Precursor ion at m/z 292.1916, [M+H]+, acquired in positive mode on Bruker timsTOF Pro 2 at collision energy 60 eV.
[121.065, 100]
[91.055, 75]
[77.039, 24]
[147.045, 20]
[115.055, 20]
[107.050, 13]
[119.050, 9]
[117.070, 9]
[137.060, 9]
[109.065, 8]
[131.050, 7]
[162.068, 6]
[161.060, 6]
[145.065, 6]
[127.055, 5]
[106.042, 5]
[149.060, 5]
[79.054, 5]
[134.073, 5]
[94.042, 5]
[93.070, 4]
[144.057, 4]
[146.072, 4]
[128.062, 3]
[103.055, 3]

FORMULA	C17H25NO3
FRAGMENTS	147.045 C9H7O2+, 121.065 C8H9O+, 119.050 C8H7O+, 117.070 C9H9+, 115.055 C9H7+, 107.050 C7H7O+, 91.055 C7H7+, 77.039 C6H5+
SMILES	c1cc(OC)cc2c1OCCCC2NC1CCC(O)CC1
NAME	(1r,4r)-4-[(7-methoxy-2,3,4,5-tetrahydro-1-benzoxepin-5-yl)amino]cyclohexan-1-ol
